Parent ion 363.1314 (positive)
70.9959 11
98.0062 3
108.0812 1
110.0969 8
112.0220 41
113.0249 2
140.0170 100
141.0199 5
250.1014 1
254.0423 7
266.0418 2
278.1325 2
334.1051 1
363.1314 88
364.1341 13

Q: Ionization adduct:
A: [M+H]+
Q: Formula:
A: C17H22N4OS2
Q: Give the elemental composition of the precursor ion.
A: C17H23N4OS2+
Q: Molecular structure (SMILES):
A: Cc1nc(C)c(C(=O)N(Cc2nccs2)C2CC23CCNCC3)s1
Q: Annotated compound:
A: N-{6-azaspiro[2.5]octan-1-yl}-2,4-dimethyl-N-[(1,3-thiazol-2-yl)methyl]-1,3-thiazole-5-carboxamide
Q: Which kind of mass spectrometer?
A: Bruker timsTOF Pro 2
Q: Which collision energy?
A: 20/40/60 eV combined
Q: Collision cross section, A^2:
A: 184.4
